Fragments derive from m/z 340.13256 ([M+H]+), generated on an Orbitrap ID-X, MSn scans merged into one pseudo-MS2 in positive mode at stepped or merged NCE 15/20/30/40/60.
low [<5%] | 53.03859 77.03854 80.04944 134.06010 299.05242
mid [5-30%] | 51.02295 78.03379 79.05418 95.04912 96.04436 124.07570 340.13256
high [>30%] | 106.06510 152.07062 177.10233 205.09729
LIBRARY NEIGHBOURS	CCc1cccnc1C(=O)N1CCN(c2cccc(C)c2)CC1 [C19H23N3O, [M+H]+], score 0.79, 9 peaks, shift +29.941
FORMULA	C15H21N3O4S
PRECURSOR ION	C15H22N3O4S+
FRAGMENTS	205.09729 C11H13N2O2+, 177.10233 C10H13N2O+, 106.06510 C7H8N+
SMILES	CC(NC(=O)c1ncccc1CC)C(=O)N1CCS(=O)(=O)CC1
